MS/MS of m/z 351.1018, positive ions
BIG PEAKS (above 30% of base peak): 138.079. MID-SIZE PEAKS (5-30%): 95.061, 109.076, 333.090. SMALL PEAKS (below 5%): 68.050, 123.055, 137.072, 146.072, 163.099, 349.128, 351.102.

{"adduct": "[M+H]+", "neutral_mass": "350.0936", "candidate_formulas": "C16H18N2O5S (+2.5 ppm), C10H16F5N4O2P (+4.1 ppm), C9H21ClFN4O5P (+6.6 ppm), C18H19ClO5 (+6.9 ppm); 114 CHNOPSFCl formulas within 10 ppm", "formula": "C16H18N2O5S", "precursor_ion": "C16H19N2O5S+", "smiles": "Cc1cc(S(=O)(=O)Nc2c(C)ccn(C)c2=O)cc(C(=O)O)c1C", "instrument": "Bruker timsTOF Pro 2", "collision_energy": "stepped 20/40/60 eV", "ccs": "173.8"}
